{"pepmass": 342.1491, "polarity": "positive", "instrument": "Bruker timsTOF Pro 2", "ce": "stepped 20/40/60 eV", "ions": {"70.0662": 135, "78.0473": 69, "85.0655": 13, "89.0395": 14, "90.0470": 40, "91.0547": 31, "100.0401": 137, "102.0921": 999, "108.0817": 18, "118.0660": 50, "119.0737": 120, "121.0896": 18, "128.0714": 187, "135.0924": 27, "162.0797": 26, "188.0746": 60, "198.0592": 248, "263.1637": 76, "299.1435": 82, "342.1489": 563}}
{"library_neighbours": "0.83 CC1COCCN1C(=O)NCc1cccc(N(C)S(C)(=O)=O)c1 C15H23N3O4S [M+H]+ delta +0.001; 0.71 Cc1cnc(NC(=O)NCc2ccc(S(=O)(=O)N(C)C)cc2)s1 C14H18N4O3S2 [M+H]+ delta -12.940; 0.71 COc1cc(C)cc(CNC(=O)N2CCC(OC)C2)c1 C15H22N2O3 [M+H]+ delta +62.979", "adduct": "[M+H]+", "neutral_mass": "341.1409", "candidate_formulas": "C10H18F3N7O3 (-1.5 ppm), C13H28NO5PS (-2.2 ppm), C15H23N3O4S (+2.6 ppm), C16H24NO5P (+7.7 ppm), C15H20FN3O5 (+9.2 ppm); 54 CHNOPSFCl formulas within 10 ppm", "formula": "C15H23N3O4S", "fragments": "198.0592 C9H12NO2S+; 128.0714 C6H10NO2+; 102.0921 C5H12NO+; 100.0401 C4H6NO2+; 70.0662 C4H8N+", "name": "(3S)-3-methoxy-N-{[3-(N-methylmethanesulfonamido)phenyl]methyl}pyrrolidine-1-carboxamide", "smiles": "COC1CCN(C(=O)NCc2cccc(N(C)S(C)(=O)=O)c2)C1"}
